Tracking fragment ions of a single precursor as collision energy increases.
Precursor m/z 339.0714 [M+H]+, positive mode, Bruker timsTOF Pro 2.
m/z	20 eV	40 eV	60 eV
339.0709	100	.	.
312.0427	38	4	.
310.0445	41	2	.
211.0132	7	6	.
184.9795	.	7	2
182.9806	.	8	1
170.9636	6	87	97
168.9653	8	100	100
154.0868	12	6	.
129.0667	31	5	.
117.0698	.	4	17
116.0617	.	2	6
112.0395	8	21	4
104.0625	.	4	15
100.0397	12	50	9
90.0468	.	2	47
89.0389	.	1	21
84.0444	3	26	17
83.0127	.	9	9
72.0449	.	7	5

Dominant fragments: 310.0445 C14H17BrNO2+, 154.0868 C8H12NO2+, 129.0667 C5H9N2O2+, 117.0698 C9H9+, 112.0395 C5H6NO2+, 100.0397 C4H6NO2+, 84.0444 C4H6NO+
What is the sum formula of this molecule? C15H19BrN2O2
Proposed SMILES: CC(C)(CNC(=O)C1CNC(=O)C1)c1cccc(Br)c1
